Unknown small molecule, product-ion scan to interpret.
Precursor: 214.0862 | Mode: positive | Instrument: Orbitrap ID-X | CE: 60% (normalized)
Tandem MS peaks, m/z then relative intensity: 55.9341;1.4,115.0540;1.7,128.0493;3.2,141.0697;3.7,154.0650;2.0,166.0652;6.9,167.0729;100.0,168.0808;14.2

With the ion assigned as [M+H]+, the free molecule has mass 214.0862 - 1.0073 = 213.0789.
Got 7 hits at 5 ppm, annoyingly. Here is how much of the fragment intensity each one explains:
C13H11NO2 -0.3 ppm, 99%
C5H15N3O4S +2.8 ppm, 0%
C6H11N7S -3.5 ppm, 0%
C8H12ClN5 +3.8 ppm, 0%
C7H17Cl2N3 -4.8 ppm, 0%
m/z 167.0729 is explained by C13H11NO2 as C12H9N+; no subformula of C6H11N7S matches it.
We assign C13H11NO2, which fits the MS/MS peaks best (-0.3 ppm; RDBE = 9).
Fragment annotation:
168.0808 C12H10N+, loss of formic acid (or H2O + CO) (CH2O2)
167.0729 C12H9N+, loss of CH3O2
166.0652 C12H8N+, loss of CH4O2
128.0493 C9H6N+, loss of C4H6O2
Fragments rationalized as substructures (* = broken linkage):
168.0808 *C1(c2nccc3ccccc23)CC1
167.0729 *C1(c2nccc3ccccc23)CC1
166.0652 *C1(c2nccc3ccccc23)CC1
128.0493 *c1nccc2ccccc12
Final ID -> O=C(O)C1(c2nccc3ccccc23)CC1 | C13H11NO2
